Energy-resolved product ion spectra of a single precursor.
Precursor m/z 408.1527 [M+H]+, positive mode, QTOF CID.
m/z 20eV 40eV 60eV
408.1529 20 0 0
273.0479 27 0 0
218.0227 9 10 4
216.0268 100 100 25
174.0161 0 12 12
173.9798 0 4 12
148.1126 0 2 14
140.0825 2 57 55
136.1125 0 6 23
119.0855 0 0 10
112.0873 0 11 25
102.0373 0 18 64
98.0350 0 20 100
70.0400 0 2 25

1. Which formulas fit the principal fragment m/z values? 216.0268 C7H10N3OS2+, 174.0161 C5H8N3S2+, 173.9798 C4H4N3OS2+, 148.1126 C10H14N+, 136.1125 C9H14N+, 119.0855 C9H11+
2. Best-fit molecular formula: C18H25N5O2S2
3. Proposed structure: Cc1cc(C)c(NC(=O)CNC(=O)CSc2nnc(NC(C)C)s2)c(C)c1
